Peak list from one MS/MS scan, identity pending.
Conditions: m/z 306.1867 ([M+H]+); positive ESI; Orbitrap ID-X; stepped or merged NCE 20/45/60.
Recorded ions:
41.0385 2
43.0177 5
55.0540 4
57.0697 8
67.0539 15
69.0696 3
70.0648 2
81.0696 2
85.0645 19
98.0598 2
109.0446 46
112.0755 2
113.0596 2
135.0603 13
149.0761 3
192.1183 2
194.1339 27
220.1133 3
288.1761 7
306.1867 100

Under [M+H]+, neutral M equals 306.1867 - 1.0073 = 305.1794 Da.
Against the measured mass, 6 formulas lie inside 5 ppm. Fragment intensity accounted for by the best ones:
C18H24FNO2 +1.0 ppm, 100%
C11H24FN7S -1.2 ppm, 49%
C15H25F2NO3 -2.7 ppm, 44%
C21H23NO +4.8 ppm, 43%
m/z 194.1339 -> C12H17FN+ (from C18H24FNO2); no match within C11H24FN7S.
Looks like C18H24FNO2 is the answer: fragments fit, +1.0 ppm, RDBE 7.
How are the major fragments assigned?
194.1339 C12H17FN+, loss of C6H8O2
135.0603 C9H8F+, loss of C9H17NO2
109.0446 C7H6F+, loss of C11H19NO2; fluorobenzyl
85.0645 C5H9O+, loss of C13H16FNO
67.0539 C5H7+, loss of C13H18FNO2
Solution: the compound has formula C18H24FNO2 and SMILES O=C(C1CCOCC1)N1CCCCC(c2ccc(F)cc2)C1.
